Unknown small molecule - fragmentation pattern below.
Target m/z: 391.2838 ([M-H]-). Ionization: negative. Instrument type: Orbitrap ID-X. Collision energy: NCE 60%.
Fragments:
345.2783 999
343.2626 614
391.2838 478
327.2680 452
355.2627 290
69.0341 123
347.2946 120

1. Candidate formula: C24H40O4
2. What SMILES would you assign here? CC(CCC(=O)O)C1CCC2C3CCC4CC(O)CCC4(C)C3CC(O)C12C
3. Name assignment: Deoxycholic acid
